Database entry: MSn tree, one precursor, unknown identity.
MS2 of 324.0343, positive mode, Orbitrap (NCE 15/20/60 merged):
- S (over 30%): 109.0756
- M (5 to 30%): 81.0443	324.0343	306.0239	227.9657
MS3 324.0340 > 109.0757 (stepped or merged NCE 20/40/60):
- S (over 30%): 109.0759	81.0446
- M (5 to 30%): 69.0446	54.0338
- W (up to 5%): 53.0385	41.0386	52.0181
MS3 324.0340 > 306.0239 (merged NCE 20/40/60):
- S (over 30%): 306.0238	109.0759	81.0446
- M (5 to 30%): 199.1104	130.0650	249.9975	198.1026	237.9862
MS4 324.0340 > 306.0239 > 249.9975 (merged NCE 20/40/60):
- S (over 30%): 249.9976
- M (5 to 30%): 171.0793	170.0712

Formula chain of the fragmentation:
C13H15BrN3O2+ -(C7H6BrNO2)-> C6H9N2+
C13H15BrN3O2+ -(H2O)-> C13H13BrN3O+
Note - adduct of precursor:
[M+H]+
Elemental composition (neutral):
C13H14BrN3O2
Structure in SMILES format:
O=C(O)c1cc(Br)cc(NCCCn2cccn2)c1
